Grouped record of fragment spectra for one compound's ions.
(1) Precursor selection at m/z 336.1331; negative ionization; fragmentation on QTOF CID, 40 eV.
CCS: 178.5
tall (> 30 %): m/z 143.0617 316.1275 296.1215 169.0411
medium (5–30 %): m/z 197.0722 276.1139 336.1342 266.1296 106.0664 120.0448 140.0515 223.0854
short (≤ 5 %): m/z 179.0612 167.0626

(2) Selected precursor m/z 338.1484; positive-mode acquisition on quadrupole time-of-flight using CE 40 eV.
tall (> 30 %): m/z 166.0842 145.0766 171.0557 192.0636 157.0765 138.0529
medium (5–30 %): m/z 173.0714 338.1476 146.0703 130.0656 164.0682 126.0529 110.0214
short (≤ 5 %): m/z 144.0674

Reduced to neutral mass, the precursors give 337.1404 from 336.1331 as [M-H]-, 337.1411 from 338.1484 as [M+H]+.
Candidate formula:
C17H18F3N3O
Which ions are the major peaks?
from the [M+H]+ precursor, 192.0636 C8H9F3NO+; 171.0557 C10H7N2O+; 166.0842 C7H11F3N+; 157.0765 C10H9N2+; 145.0766 C9H9N2+
Inferred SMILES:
C1CC(C(=O)Nc2cccc3ncccc23)CN(CC(F)(F)F)C1
